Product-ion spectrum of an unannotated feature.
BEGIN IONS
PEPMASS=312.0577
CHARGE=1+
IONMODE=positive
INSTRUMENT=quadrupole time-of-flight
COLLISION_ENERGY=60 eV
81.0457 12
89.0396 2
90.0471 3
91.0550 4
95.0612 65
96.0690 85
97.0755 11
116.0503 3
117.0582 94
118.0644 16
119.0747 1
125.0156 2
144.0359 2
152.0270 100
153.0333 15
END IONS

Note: [M+H]+ assumed; M = 312.0577 - 1.0073 = 311.0504 Da.
Formula: C13H14ClN3O2S, +2.9 ppm, RDBE 8 (one of 70 candidates at 10 ppm).
Top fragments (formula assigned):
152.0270 C6H6N3S+, loss of C7H9ClO2
117.0582 C8H7N+, loss of C5H8ClN2O2S
96.0690 C5H8N2+, loss of C8H7ClNO2S
95.0612 C5H7N2+, loss of C8H8ClNO2S
81.0457 C4H5N2+, loss of C9H10ClNO2S
Suggested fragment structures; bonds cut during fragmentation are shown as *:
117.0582 *c1cccc2c1CCN2*
96.0690 *c1c(C)n[nH]c1C
95.0612 *c1c(C)n[nH]c1C
Spectrum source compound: Cc1n[nH]c(C)c1S(=O)(=O)N1CCc2c(Cl)cccc21, C13H14ClN3O2S.
